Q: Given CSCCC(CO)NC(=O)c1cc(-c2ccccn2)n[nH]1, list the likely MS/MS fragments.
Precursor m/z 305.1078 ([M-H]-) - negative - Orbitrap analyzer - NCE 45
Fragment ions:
Product m/z | 41.9980 | 46.9956 | 144.0560 | 227.0932 | 239.0927 | 305.1062
rel_int | 12 | 8 | 100 | 4 | 4 | 3
ann | CNO- | CH3S- | C8H6N3- | C12H11N4O- | C13H11N4O- | C14H17N4O2S-
